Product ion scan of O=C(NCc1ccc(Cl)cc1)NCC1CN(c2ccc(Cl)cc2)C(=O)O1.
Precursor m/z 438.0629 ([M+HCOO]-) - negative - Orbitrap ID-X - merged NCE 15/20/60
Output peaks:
Intense, 30-100%: 126.0109 [C6H5ClN-], 181.0530 [C9H10ClN2-], 225.0426 [C10H10ClN2O2-], 348.0664 [C17H16Cl2N3O-]
Moderate, 5-30%: 41.9980 [CNO-], 44.9977 [CHO2-], 125.0157 [C7H6Cl-], 392.0564 [C18H16Cl2N3O3-], 438.0623
Faint, 0-5%: 150.0108, 165.0217, 180.0213 [C9H7ClNO-], 183.0321, 221.0477 [C11H10ClN2O-]
